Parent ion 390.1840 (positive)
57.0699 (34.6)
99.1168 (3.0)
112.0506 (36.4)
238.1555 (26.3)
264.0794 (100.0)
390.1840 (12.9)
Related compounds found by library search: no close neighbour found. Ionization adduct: [M+H]+. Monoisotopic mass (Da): 389.1762. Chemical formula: C17H25F2N3O5. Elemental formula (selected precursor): C17H26F2N3O5+. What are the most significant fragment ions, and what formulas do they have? 264.0794 C9H12F2N3O4+; 112.0506 C4H6N3O+; 57.0699 C4H9+. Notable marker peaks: 57.0699 = butyl cation. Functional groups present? amide; alcohol; pyrimidine. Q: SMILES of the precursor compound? c1(=O)nc(NC(=O)C(CCC)CCC)ccn1C1OC(CO)C(O)C1(F)F. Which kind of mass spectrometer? Orbitrap ID-X. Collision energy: NCE 20%.
